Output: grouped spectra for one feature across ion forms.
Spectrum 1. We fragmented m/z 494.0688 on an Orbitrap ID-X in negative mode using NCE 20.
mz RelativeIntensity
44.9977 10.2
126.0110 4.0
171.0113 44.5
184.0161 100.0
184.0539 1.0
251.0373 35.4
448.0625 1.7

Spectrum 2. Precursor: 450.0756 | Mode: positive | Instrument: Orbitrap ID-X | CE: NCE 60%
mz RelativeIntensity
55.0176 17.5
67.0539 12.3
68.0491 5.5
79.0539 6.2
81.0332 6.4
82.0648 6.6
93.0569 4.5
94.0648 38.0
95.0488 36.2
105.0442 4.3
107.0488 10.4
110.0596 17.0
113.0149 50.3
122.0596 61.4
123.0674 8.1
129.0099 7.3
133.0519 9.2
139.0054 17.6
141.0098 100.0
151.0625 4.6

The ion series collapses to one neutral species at 449.0706 from 494.0688 as [M+HCOO]-, 449.0683 from 450.0756 as [M+H]+.
{"formula": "C21H20ClNO6S", "fragments": "from the [M+HCOO]- precursor, 251.0373 C12H11O4S-, 171.0113 C7H7O3S-", "smiles": "COc1ccc(S(=O)(=O)C(CNC(=O)COc2ccc(Cl)cc2)c2ccco2)cc1"}
